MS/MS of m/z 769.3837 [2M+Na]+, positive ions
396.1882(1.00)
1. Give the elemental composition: C18H26F3N3O2
2. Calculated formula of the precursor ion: C36H52F6N6NaO4+
3. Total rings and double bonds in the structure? 6
4. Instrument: Bruker timsTOF Pro 2
5. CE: 20 eV
6. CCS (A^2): 269.3
